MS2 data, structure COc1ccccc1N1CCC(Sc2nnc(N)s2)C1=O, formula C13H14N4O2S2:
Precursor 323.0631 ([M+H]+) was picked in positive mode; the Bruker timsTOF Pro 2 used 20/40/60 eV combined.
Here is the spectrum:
**HIGH, >30%** 121.0528	136.0765	222.0594	323.0639
**MID, 5-30%** 102.0128	120.0450	160.0763	289.0763
**LOW, <5%** 93.0583	118.0658	130.0658	134.0606	146.0606	162.0918	188.0714
